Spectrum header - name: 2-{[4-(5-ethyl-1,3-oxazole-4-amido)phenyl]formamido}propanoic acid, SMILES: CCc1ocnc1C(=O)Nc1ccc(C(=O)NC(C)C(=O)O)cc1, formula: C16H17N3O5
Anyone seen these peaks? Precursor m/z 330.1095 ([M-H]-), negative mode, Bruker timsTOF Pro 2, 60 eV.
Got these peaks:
88.040,5
92.050,100
96.045,23
120.044,6
135.057,5
144.045,5
145.041,8
161.073,6
Ion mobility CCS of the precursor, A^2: 194.9
